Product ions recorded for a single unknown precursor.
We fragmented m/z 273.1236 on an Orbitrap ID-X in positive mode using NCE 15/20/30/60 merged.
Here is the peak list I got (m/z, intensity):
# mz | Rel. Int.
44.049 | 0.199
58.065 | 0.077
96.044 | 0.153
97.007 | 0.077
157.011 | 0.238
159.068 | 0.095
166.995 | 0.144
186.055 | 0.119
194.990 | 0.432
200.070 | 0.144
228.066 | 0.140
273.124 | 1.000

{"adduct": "[M+H]+", "formula": "C15H16N2O3", "groups": "amide; benzene ring; pyridine", "smiles": "CN(C)C(=O)COc1ccc(Oc2ccccn2)cc1"}
